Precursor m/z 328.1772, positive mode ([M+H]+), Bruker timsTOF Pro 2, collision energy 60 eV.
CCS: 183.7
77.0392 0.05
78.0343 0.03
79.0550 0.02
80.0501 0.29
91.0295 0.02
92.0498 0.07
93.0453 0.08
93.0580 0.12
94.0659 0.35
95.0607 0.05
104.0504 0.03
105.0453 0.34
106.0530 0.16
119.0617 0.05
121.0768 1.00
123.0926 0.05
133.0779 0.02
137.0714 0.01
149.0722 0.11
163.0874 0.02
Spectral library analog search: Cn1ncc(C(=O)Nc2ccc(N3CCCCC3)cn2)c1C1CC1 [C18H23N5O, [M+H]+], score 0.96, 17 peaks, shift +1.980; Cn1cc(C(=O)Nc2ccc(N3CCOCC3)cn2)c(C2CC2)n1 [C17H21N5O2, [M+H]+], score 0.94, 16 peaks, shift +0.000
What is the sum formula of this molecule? C17H21N5O2
Fragment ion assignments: 121.0768 C7H9N2+; 105.0453 C6H5N2+; 80.0501 C5H6N+
What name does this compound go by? 5-cyclopropyl-1-methyl-N-[5-(morpholin-4-yl)pyridin-2-yl]-1H-pyrazole-4-carboxamide
2D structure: Cn1ncc(C(=O)Nc2ccc(N3CCOCC3)cn2)c1C1CC1
